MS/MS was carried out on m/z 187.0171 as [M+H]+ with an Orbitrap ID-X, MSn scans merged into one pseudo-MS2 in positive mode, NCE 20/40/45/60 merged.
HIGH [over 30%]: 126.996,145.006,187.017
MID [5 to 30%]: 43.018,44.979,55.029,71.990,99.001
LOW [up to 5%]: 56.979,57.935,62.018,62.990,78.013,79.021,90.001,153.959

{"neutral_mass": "186.0099", "formula": "C6H6N2O3S", "fragments": "145.006 C4H5N2O2S+, 126.996 C4H3N2OS+, 99.001 C3H3N2S+, 43.018 C2H3O+", "smiles": "CC(=O)Nc1nc(C(=O)O)cs1"}
